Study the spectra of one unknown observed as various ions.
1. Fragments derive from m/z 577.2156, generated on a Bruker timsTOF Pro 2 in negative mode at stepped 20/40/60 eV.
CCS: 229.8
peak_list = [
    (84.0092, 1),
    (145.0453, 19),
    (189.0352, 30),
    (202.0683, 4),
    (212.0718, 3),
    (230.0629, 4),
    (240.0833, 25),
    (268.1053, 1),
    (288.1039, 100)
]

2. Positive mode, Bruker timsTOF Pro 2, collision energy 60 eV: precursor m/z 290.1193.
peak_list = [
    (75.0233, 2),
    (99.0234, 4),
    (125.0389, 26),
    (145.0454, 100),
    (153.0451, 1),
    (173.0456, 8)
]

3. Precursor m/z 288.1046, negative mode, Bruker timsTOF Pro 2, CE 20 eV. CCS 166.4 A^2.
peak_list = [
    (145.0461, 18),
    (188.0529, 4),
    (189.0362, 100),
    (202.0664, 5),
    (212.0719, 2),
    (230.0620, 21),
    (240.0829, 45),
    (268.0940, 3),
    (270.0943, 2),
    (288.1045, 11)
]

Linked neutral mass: 289.1114 from 577.2156 as [2M-H]-; 289.1120 from 290.1193 as [M+H]+; 289.1119 from 288.1046 as [M-H]-
Formula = C16H16FNO3
Fragments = from the [M+H]+ precursor, 145.0454 C10H6F+; 125.0389 C10H5+
Smiles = O=C(c1ccc(F)c2ccccc12)N1CC(O)CC1CO
Name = (3S,5S)-1-(4-fluoronaphthalene-1-carbonyl)-5-(hydroxymethyl)pyrrolidin-3-ol
